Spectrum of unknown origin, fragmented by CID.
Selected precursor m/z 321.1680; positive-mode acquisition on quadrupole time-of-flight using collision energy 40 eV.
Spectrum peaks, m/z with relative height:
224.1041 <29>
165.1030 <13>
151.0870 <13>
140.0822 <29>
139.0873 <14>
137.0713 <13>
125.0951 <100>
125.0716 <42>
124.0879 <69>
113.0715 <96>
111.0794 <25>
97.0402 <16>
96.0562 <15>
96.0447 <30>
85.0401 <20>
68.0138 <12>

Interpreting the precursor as [M+H]+ gives M = 321.1680 - 1.0073, i.e. 320.1607 Da.
Elemental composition C14H20N6O3 (+3.2 ppm, RDBE 8), picked from 32 formulas within 10 ppm.
Fragments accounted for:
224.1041 C10H14N3O3+, loss of C4H7N3
140.0822 C6H10N3O+, loss of C8H11N3O2
125.0716 C6H9N2O+, loss of C8H12N4O2
124.0879 C6H10N3+, loss of C8H11N3O3
113.0715 C5H9N2O+, loss of C9H12N4O2
96.0447 C5H6NO+, loss of C9H15N5O2
85.0401 C3H5N2O+, loss of C11H16N4O2
Fragment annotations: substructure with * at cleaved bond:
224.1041 *C(=O)NC1COCC1Oc1cnn(CC)c1
125.0716 *C(*)Oc1cnn(CC)c1
113.0715 *Oc1cnn(CC)c1
85.0401 *Oc1cnn(*)c1
The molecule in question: 1-ethyl-N-[(3S,4S)-4-[(1-ethyl-1H-pyrazol-4-yl)oxy]oxolan-3-yl]-1H-1,2,3-triazole-5-carboxamide (C14H20N6O3), SMILES CCn1cc(OC2COCC2NC(=O)c2cnnn2CC)cn1.
